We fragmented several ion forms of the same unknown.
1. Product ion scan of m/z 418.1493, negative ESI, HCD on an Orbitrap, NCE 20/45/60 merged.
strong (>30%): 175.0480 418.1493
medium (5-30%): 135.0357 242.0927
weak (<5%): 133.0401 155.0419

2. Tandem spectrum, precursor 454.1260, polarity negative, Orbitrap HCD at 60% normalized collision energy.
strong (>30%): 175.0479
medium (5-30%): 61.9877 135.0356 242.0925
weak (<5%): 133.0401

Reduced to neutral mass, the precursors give 419.1566 from 418.1493 as [M-H]-; 419.1566 from 454.1260 as [M+Cl]-.
1. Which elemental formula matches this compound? C20H20F3N5O2
2. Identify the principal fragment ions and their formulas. from the [M-H]- precursor, 242.0927 C13H12N3O2-; 175.0480 C7H6F3N2-; 155.0419 C7H5F2N2-; 135.0357 C7H4FN2-; 133.0401 C7H5N2O-
3. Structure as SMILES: CN(c1ncccc1C(F)(F)F)C1CCCN(C(=O)c2cc(-c3ccco3)[nH]n2)C1
